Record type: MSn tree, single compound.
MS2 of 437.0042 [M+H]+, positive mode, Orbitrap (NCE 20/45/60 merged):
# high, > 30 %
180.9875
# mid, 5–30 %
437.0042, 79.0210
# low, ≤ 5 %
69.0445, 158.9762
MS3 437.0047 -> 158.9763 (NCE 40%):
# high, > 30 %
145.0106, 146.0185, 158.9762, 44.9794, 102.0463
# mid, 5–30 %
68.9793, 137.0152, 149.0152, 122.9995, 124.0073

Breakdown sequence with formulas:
C20H16Cl3N2OS+ -(C13H11ClN2OS)-> C7H5Cl2+
Formula	C20H15Cl3N2OS
Class	1-benzothiophenes
Smiles	Clc1ccc(C(Cn2ccnc2)OCc2csc3c(Cl)cccc23)c(Cl)c1
Name	Sertaconazole
